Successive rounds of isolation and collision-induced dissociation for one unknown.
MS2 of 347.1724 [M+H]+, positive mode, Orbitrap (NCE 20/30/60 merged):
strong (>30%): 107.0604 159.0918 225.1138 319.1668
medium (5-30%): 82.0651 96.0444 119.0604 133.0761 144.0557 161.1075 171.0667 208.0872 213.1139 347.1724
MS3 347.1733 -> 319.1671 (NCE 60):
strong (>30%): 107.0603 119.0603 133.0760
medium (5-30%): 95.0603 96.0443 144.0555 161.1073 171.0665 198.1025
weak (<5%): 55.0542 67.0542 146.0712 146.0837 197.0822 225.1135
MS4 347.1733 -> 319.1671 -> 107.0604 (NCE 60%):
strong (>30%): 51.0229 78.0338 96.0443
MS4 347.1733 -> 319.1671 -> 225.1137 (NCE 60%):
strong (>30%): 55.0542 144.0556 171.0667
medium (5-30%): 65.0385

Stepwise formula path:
C18H19N8+ -(N2)-> C18H19N6+ -(C12H12N4)-> C6H7N2+
What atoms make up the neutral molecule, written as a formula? C18H18N8
Please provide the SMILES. c1ccc(NCC2CCN(c3nc4ccccc4n4nnnc34)C2)nc1
